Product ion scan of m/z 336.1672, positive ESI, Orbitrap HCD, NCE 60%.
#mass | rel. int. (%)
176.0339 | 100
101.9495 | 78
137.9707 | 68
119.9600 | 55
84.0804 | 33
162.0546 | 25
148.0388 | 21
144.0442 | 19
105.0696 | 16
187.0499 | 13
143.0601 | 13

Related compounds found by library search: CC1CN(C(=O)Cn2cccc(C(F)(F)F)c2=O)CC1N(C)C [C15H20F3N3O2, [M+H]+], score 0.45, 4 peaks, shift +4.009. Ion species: [M+Na]+. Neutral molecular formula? C18H23N3O2. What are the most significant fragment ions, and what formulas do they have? 144.0442 C9H6NO+, 105.0696 C8H9+, 84.0804 C5H10N+. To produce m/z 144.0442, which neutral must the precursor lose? C9H17N2NaO. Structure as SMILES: Cc1nc(C2(NC(=O)CC(C)c3ccccc3)CCCC2)no1.
